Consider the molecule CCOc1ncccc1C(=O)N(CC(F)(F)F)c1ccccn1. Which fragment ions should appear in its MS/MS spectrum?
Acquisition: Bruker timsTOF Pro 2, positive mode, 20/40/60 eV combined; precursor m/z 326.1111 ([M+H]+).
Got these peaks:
<pre>
78.0353   3
94.0299   28
122.0246   100 = C6H4NO2+
124.0401   3 = C6H6NO2+
150.0563   89 = C8H8NO2+
157.0581   4
177.0644   41 = C7H8F3N2+
203.0435   3 = C8H6F3N2O+
231.0745   3 = C10H10F3N2O+
298.0804   2 = C13H11F3N3O2+
326.1118   6 = C15H15F3N3O2+
</pre>
